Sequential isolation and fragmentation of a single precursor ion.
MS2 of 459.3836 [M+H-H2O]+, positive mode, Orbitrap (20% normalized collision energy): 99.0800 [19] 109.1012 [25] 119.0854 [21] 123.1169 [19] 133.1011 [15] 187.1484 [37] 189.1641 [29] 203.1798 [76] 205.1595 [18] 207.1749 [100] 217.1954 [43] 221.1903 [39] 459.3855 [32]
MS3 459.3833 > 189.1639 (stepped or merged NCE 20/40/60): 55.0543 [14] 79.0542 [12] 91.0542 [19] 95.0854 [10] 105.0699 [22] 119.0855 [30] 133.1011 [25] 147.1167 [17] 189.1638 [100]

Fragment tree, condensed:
C30H51O3+ -(C16H30O3)-> C14H21+
Q: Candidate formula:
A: C30H52O4
Q: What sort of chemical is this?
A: Lipids and lipid-like molecules > Prenol lipids > Triterpenoids
Q: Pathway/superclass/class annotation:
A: Terpenoids > Triterpenoids
Q: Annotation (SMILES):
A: CC(C)=CCCC(C)(O)C1CCC2(C)C1C(O)CC1C3(C)CCC(O)C(C)(C)C3C(O)CC12C
Q: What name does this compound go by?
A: Protopanaxatriol
Q: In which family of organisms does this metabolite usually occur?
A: Araliaceae
